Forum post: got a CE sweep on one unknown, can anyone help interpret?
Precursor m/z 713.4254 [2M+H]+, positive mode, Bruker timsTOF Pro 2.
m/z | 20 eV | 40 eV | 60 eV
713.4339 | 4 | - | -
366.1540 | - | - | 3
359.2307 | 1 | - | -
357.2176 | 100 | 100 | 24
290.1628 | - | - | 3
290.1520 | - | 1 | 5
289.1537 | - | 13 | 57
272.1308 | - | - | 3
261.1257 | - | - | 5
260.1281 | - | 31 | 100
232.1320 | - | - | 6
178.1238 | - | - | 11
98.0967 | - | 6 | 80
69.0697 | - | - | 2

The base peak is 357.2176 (C21H29N2O3+) when the collision energy is low and 260.1281 (C15H18NO3+) when it is high.
Q: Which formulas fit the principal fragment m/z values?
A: 357.2176 C21H29N2O3+; 289.1537 C16H21N2O3+; 260.1281 C15H18NO3+; 178.1238 C11H16NO+; 98.0967 C6H12N+
Q: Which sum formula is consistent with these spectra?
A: C21H28N2O3
Q: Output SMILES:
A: C1(c2ccc(O)cc2)CCN(C(=O)C2CC(=O)N(C3CCCC3)C2)CC1
